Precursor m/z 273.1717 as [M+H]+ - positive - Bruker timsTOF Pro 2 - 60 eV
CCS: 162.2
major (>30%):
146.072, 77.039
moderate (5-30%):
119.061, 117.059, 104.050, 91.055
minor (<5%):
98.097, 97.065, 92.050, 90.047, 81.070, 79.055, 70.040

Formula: C15H20N4O
Precursor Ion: C15H21N4O+
Diagnostic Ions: 77.039 = phenyl
Groups: secondary amine; benzene ring
Smiles: C(NC1COC(C)C1C)c1nncn1-c1ccccc1
Name: 4,5-dimethyl-N-[(4-phenyl-4H-1,2,4-triazol-3-yl)methyl]oxolan-3-amine
